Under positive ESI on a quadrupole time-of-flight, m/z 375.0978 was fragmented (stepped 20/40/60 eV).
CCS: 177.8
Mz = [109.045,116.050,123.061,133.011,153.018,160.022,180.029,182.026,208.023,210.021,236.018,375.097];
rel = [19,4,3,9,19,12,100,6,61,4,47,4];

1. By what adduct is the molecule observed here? [M+H]+
2. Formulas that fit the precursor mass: C19H16F2N2O2S (+1.3 ppm), C9H17F3N8OS2 (-3.6 ppm), C18H21ClF2O2S (-3.6 ppm), C15H16F2N2O7 (-5.4 ppm); 153 CHNOPSFCl formulas within 10 ppm
3. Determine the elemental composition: C19H16F2N2O2S
4. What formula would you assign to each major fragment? 236.018 C11H7FNO2S+, 109.045 C7H6F+
5. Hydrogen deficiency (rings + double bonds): 12
6. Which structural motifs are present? amide, benzene ring, thiazole, aryl fluoride
7. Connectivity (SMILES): O=C(Cn1c(-c2ccccc2F)csc1=O)NCCc1ccc(F)cc1
